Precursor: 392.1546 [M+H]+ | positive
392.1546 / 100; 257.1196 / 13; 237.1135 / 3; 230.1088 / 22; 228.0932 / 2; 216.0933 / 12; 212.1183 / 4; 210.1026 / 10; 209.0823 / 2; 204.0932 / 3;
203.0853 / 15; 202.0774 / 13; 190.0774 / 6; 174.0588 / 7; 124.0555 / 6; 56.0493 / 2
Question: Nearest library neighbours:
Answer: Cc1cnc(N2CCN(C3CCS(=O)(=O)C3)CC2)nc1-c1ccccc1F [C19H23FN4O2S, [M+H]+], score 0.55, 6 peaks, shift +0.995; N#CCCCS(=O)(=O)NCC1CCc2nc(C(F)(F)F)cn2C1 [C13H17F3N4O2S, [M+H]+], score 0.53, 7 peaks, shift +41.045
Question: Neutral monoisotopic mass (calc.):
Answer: 391.1478
Question: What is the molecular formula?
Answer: C18H22FN5O2S
Question: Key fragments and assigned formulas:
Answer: 257.1196 C14H14FN4+; 230.1088 C13H13FN3+; 216.0933 C12H11FN3+; 210.1026 C13H12N3+; 202.0774 C11H9FN3+
Question: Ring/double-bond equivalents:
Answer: 10
Question: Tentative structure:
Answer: O=S(=O)(N1CCCC1)N1CCN(c2ncnc(-c3ccccc3)c2F)CC1
Question: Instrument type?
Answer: Orbitrap ID-X
Question: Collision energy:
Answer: merged NCE 20/60
